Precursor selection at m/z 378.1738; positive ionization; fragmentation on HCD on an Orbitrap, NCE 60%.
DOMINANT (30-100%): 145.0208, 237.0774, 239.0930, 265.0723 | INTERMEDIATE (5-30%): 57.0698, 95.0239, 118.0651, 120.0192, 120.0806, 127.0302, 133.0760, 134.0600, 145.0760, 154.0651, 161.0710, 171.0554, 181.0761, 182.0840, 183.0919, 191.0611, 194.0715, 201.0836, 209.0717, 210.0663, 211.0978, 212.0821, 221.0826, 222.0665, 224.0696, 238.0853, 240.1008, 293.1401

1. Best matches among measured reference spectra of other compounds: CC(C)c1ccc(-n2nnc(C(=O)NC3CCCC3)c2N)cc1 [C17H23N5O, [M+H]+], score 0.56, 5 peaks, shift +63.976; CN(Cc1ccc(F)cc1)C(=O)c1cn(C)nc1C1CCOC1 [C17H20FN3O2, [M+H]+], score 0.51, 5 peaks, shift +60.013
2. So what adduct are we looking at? [M+H]+
3. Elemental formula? C18H21F2N5O2
4. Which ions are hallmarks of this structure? 57.0698 = butyl cation
5. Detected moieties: amide, urea, benzene ring, pyrazole
6. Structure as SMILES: CC(C)Cn1ncc(C(=O)Nc2ccc3c(c2)CCN3C(N)=O)c1C(F)F
